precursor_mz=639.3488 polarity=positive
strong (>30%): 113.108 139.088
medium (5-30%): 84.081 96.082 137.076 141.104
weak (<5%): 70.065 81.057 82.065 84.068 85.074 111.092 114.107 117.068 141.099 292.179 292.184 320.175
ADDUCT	[2M+H]+
NEUTRAL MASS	319.1696
FORMULA	C17H22FN3O2
GROUPS	lactam; urea; benzene ring; piperazine; aryl fluoride
SMILES	C1CN(C(=O)NCCc2ccc(F)cc2C)CC(=O)N1C1CC1
INSTRUMENT	Bruker timsTOF Pro 2
COLLISION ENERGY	60 eV
CCS	239.2
